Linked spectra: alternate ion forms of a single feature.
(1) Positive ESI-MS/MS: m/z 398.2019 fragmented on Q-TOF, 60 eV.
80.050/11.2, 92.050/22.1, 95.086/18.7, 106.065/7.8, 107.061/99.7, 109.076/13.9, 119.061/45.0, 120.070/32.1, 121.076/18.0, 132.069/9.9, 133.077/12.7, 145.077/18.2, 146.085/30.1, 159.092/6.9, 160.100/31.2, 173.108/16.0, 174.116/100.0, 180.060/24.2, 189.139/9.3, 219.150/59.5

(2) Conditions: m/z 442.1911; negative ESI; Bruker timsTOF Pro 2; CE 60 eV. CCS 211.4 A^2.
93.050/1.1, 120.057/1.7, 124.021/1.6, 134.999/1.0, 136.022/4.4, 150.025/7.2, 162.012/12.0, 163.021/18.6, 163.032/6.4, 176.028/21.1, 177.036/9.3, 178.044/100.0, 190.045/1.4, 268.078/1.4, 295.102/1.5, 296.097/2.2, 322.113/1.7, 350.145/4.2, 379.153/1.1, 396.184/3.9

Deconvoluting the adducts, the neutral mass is 397.1946 from 398.2019 as [M+H]+; 397.1929 from 442.1911 as [M+HCOO]-.
FORMULA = C21H27N5OS
FRAGMENTS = from the [M+H]+ precursor, 219.150 C13H19N2O+; 174.116 C11H14N2+; 120.070 C7H8N2+; 119.061 C7H7N2+; 107.061 C6H7N2+
SMILES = CCc1cc2c(NCc3ccc(N4CCCCC4CCO)nc3)ncnc2s1
